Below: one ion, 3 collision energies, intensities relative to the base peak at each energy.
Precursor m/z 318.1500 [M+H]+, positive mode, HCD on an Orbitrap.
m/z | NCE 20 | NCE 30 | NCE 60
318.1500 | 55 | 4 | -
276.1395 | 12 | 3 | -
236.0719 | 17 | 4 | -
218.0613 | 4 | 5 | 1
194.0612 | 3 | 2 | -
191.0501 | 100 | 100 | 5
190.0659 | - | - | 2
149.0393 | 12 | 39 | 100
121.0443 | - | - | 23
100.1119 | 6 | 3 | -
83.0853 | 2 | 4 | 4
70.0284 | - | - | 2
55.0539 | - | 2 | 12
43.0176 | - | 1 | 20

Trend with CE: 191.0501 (C11H8FO2+) dominant early, 149.0393 (C9H6FO+) dominant late.
Composition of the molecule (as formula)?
C18H20FNO3
What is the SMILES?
CC(=O)C1=C(O)C(=O)N(C2CCCCC2)C1c1ccc(F)cc1
